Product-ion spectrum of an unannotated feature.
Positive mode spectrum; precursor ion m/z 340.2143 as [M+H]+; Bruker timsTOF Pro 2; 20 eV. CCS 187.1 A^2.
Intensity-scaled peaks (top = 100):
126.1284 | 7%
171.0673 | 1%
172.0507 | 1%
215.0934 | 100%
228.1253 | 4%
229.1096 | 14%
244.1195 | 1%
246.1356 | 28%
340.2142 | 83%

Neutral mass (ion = [M+H]+): 340.2143 - 1.0073 = 339.2070 Da.
Taking C19H25N5O from the 20 candidates at 10 ppm (+3.3 ppm error, RDBE 10).
Key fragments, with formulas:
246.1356 C12H16N5O+, loss of C7H10
229.1096 C12H13N4O+, loss of C7H13N
228.1253 C12H14N5+, loss of C7H12O
215.0934 C11H11N4O+, loss of C8H15N
126.1284 C8H16N+, loss of C11H10N4O
Proposed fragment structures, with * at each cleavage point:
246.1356 *N1CCN(C(=O)c2ncn(*)n2)C2(CCCCC2)C1
215.0934 *CCN(*)C(=O)c1ncn(-c2ccccc2)n1
126.1284 *N(C)CC1(*)CCCCC1
Here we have 4-methyl-1-(1-phenyl-1H-1,2,4-triazole-3-carbonyl)-1,4-diazaspiro[5.5]undecane, C19H25N5O, whose SMILES is C1CCCC2(C1)CN(C)CCN2C(=O)c1ncn(-c2ccccc2)n1.
